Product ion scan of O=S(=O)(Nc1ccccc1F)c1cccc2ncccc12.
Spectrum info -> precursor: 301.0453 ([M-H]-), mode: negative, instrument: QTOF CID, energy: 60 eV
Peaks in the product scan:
**major (> 30 %)** 89.026 [C6H3N-] 110.040 [C6H5FN-] 88.019 [C6H2N-] 217.077
**moderate (5–30 %)** 109.033 144.045 215.061 235.068
**minor (≤ 5 %)** 191.061 116.050 128.051 [C9H6N-]
CCS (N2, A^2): 161.4
